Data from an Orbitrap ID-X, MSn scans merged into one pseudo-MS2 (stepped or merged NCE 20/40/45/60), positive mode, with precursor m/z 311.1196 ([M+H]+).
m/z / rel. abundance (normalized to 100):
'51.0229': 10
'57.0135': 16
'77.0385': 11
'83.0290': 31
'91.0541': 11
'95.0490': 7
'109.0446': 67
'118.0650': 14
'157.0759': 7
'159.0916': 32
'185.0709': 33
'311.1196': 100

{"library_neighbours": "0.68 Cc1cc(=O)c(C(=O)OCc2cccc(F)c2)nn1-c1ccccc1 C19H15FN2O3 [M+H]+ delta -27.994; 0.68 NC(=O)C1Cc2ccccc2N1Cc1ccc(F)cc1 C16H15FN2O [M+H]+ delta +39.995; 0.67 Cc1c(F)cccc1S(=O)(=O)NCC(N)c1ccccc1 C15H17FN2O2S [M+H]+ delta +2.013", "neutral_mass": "310.1118", "formula": "C18H15FN2O2", "smiles": "Cc1c(F)cccc1OC(=O)c1cnn(-c2ccccc2)c1C"}
